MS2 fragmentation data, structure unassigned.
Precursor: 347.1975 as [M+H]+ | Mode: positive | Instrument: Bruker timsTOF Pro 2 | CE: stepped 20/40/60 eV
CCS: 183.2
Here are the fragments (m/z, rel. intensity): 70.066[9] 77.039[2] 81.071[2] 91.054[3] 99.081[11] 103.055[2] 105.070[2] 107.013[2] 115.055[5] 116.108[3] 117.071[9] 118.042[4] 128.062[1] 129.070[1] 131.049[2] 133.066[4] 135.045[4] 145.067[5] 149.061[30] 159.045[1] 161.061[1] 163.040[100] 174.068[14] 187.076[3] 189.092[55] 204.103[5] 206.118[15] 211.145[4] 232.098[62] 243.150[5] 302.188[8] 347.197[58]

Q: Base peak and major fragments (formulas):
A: 232.098 C13H14NO3+; 206.118 C12H16NO2+; 189.092 C12H13O2+; 174.068 C11H10O2+; 149.061 C9H9O2+; 117.071 C9H9+; 99.081 C6H11O+; 70.066 C4H8N+
Q: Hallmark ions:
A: 70.066 = pyrrolinium (proline/pyrrolidine immonium)
Q: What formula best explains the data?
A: C19H26N2O4
Q: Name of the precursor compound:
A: 2-(2,3-dihydro-1,4-benzodioxin-5-yl)-N-[(oxan-4-yl)methyl]pyrrolidine-1-carboxamide
Q: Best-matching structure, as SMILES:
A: N(CC1CCOCC1)C(=O)N1CCCC1c1cccc2c1OCCO2
